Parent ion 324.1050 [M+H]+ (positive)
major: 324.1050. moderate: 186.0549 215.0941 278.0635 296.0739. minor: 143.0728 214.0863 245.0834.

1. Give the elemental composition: C19H17NO2S
2. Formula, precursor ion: C19H18NO2S+
3. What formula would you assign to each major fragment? 296.0739 C17H14NO2S+, 278.0635 C17H12NOS+, 215.0941 C13H13NO2+, 214.0863 C13H12NO2+, 186.0549 C11H8NO2+
4. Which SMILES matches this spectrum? CCOC(=O)c1cc2ccccc2nc1CSc1ccccc1
5. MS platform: Orbitrap ID-X
6. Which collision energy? NCE 20
